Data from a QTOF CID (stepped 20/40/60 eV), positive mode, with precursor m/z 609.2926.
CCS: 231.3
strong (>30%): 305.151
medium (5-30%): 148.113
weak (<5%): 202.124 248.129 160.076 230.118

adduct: [2M+H]+
formula: C16H20N2O4
smiles: Cc1cc(C)c(N2CC(C(=O)NCC(=O)O)CC2=O)c(C)c1
